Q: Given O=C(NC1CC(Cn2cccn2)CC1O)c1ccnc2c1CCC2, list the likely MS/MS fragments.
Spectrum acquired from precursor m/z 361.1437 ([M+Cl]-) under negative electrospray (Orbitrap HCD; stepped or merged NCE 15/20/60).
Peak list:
# Big peaks [> 30 %]
325.167 / 361.143
# Mid-size peaks [5–30 %]
67.030 / 227.104
